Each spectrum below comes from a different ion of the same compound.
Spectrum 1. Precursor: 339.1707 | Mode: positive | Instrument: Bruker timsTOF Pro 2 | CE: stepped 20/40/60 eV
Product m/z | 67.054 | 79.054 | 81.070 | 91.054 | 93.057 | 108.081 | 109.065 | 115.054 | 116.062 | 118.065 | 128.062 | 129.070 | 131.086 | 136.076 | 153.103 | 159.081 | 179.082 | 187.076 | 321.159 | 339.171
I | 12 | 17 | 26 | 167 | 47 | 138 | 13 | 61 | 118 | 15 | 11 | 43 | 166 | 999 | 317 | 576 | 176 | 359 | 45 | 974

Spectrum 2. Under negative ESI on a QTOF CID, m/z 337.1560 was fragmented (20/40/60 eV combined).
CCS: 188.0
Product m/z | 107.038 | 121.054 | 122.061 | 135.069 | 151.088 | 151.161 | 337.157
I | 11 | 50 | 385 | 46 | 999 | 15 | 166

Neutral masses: 338.1634 from 339.1707 as [M+H]+, 338.1633 from 337.1560 as [M-H]-.
1. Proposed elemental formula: C20H22N2O3
2. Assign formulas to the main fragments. from the [M+H]+ precursor, 187.076 C12H11O2+, 179.082 C9H11N2O2+, 159.081 C11H11O+, 153.103 C8H13N2O+, 136.076 C8H10NO+
3. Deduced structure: Cc1cc2occ(CC(=O)NCc3[nH]cc(C)c(=O)c3C)c2cc1C
